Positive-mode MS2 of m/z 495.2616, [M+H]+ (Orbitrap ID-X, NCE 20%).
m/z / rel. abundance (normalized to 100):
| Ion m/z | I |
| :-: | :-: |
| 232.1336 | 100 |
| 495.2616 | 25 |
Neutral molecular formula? C27H34N4O5. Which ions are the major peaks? 232.1336 C14H18NO2+. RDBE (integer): 13. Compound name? NVP-TNKS656. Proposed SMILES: COc1ccc(C(=O)C2CCN(CC(=O)N(Cc3nc4c(c(=O)[nH]3)COCC4)CC3CC3)CC2)cc1.
